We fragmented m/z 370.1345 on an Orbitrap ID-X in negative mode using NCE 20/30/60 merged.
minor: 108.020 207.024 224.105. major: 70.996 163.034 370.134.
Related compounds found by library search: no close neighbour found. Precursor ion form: [M-H]-. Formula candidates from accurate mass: C10H23ClFN9OS (-0.3 ppm), C18H21N5O2S (+0.5 ppm), C13H24F3N5S2 (-2.0 ppm), C13H22ClN9S (+2.8 ppm), C13H21F4N5OS (+4.0 ppm); 37 CHNOPSFCl formulas within 5 ppm. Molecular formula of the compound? C18H21N5O2S. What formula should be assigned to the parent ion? C18H20N5O2S-. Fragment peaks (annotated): 163.034 C8H7N2S-, 108.020 C4H2N3O-. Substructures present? amide, pyrazole, thiazole. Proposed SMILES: Cc1nc(-n2cccc2)sc1C(=O)Nc1cnn(CC2CCCCO2)c1.
